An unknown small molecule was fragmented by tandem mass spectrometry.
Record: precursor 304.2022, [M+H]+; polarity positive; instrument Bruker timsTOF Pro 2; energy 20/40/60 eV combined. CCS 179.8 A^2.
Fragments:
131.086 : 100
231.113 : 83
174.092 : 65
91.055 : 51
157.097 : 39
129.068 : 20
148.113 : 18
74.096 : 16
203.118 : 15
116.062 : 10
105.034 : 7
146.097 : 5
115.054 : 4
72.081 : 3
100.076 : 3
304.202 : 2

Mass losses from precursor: C4H11N (diethylamine) to 231.113
Provide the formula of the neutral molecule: C17H25N3O2
Q: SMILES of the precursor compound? CCN(CC)C(=O)CNC(=O)N1CCC(c2ccccc2)C1
